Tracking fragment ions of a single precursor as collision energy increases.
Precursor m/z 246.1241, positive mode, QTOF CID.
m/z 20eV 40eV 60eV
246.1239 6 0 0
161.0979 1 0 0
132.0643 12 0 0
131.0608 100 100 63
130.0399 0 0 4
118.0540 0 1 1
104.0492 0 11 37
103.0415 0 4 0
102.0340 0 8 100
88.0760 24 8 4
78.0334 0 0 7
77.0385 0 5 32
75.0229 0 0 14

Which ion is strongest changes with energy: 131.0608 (C8H7N2+) at the low end, 102.0340 (C7H4N+) at the high end.
adduct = [M+H]+
formula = C13H15N3O2
smiles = N#Cc1ccc(NCC(=O)N2CCOCC2)cc1
